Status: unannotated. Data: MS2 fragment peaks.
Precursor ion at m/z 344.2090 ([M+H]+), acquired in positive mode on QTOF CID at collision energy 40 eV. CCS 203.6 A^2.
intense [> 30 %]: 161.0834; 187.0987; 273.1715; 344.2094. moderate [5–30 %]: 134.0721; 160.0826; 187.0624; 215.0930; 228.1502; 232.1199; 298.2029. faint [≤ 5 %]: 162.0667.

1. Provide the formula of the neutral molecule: C18H25N5O2
2. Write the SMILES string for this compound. CC(NC(=O)CCC(C)(C)C)C(=O)Nc1ccc(-n2cncn2)cc1
